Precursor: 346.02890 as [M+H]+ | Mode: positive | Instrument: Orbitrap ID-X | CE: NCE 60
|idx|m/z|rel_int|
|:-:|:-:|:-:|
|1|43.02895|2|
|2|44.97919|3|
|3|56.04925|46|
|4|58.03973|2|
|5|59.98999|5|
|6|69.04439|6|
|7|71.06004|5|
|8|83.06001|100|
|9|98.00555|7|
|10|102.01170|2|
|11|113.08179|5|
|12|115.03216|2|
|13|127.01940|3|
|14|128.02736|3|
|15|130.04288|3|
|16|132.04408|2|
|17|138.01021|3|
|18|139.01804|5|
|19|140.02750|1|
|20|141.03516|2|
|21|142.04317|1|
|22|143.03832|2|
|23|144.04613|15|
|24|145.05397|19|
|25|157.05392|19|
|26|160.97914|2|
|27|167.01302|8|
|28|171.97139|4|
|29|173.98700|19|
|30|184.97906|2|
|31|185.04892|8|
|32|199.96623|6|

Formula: C12H13Cl2N5OS
Elucidated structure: C(=O)(CSc1nnc(CC)n1N)Nc1cc(Cl)cc(Cl)c1
